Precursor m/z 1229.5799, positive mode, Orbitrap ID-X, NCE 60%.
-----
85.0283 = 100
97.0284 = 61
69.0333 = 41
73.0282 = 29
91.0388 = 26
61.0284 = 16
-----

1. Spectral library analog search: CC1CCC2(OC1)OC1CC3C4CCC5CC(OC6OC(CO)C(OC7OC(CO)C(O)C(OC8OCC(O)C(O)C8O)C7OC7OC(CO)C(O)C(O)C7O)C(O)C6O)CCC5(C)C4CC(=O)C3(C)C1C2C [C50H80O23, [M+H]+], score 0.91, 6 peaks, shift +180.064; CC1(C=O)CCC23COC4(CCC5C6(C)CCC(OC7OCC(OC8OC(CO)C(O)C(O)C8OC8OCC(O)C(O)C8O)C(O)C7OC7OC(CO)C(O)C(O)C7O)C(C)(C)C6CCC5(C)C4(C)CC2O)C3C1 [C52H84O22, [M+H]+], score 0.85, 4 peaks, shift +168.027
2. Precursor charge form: [M+H]+
3. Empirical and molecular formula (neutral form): C56H92O29
4. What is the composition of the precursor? C56H93O29+
5. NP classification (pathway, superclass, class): Terpenoids; Steroids
6. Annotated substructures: alcohol, glycoside, steroid-type tetracycle
7. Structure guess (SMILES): CC1CCC2(OC1)OC1C(O)C3C4CCC5CC(OC6OC(CO)C(OC7OC(CO)C(O)C(OC8OCC(O)C(O)C8O)C7OC7OC(CO)C(O)C(OC8OC(CO)C(O)C(O)C8O)C7O)C(O)C6O)C(O)CC5(C)C4CCC3(C)C1C2C
8. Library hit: Digitonin
9. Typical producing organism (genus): Digitalis
